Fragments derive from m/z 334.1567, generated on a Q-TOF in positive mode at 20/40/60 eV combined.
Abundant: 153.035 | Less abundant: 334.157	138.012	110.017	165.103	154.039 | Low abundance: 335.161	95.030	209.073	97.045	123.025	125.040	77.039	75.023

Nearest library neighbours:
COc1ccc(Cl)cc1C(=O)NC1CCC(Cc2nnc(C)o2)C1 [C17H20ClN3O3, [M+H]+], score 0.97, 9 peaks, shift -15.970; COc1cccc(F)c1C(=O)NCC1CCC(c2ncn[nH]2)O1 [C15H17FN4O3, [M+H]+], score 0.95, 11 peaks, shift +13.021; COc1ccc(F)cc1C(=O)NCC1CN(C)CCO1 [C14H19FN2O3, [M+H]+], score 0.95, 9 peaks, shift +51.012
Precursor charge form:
[M+H]+
Empirical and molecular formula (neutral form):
C17H20FN3O3
Top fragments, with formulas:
153.035 C8H6FO2+; 95.030 C6H4F+
Compound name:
2-fluoro-6-methoxy-N-[(1S,3R)-3-[(5-methyl-1,3,4-oxadiazol-2-yl)methyl]cyclopentyl]benzamide
Which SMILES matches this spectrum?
COc1cccc(F)c1C(=O)NC1CCC(Cc2nnc(C)o2)C1
